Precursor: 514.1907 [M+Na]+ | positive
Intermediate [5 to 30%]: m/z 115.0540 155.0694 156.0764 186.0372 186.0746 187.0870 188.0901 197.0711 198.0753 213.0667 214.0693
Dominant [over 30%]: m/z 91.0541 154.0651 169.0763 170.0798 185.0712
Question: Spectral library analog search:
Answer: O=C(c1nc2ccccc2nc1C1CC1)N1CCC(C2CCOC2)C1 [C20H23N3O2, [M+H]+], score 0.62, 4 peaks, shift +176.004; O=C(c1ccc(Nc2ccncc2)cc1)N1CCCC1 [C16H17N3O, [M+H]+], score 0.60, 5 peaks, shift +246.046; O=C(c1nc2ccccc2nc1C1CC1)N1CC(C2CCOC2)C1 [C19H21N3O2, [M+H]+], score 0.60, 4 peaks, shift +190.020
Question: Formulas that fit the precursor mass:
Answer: C22H29N5O8 (-0.3 ppm), C19H34F4N3O3PS (+4.1 ppm), C25H34ClF4NS (-4.4 ppm); 125 CHNOPSFCl formulas within 5 ppm
Question: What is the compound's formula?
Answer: C22H29N5O8
Question: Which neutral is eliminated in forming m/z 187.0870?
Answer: C11H18N3NaO7
Question: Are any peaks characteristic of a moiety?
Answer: 91.0541 = benzyl/tropylium
Question: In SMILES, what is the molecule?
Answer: CCOC(=O)C=CC(=O)N(CC(N)=O)NC(=O)C(C)NC(=O)C(C)NC(=O)OCc1ccccc1
Question: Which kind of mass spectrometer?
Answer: Orbitrap ID-X
Question: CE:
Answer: NCE 60%
